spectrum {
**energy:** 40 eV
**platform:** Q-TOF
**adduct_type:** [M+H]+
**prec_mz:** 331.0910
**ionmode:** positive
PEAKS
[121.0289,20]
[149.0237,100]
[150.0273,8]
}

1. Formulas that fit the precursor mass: C14H13F3N2O4 (+3.0 ppm), C11H14N4O8 (+7.8 ppm), C10H15F4N4O2P (-9.5 ppm); 84 CHNOPSFCl formulas within 10 ppm
2. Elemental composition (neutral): C14H13F3N2O4
3. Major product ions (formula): 149.0237 C8H5O3+; 121.0289 C7H5O2+
4. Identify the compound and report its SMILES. NC(=O)C1CN(C(=O)c2ccc3c(c2)OCO3)CC1C(F)(F)F
